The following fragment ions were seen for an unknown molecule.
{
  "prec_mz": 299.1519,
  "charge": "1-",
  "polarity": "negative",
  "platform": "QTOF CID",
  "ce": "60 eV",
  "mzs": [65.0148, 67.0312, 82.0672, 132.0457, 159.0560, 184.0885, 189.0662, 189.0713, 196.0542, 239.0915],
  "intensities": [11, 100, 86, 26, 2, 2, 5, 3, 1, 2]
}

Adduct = [M-H]-
Neutral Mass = 300.1586
Formula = C16H20N4O2
Groups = amide; benzene ring; pyrazole
Smiles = CCCn1nccc1C(=O)Nc1ccc(C)cc1C(=O)NC
